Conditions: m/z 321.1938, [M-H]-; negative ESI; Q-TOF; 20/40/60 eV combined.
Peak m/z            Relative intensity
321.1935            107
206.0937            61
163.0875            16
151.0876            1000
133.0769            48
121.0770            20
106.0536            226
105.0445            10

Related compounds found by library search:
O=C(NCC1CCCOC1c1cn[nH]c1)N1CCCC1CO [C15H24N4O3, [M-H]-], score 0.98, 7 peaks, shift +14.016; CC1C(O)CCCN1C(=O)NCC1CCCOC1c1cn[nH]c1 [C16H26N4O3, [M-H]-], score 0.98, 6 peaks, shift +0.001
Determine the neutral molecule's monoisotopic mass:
322.2005
Formulas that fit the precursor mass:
C16H26N4O3 (+1.8 ppm), C14H31N2O4P (-3.3 ppm), C15H31ClN2O3 (-3.9 ppm), C11H24F2N8O (-9.4 ppm); 17 CHNOPSFCl formulas within 10 ppm
Top-ranked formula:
C16H26N4O3
Structure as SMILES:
CC(O)C1CCCN1C(=O)NCC1CCCOC1c1cn[nH]c1
